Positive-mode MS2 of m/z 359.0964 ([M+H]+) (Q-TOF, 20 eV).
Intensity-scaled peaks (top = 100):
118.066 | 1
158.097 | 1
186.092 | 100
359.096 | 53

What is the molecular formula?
C19H16ClFN2O2
Structure, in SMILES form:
Cc1ccc(-c2nc(CCNC(=O)c3cccc(Cl)c3F)co2)cc1
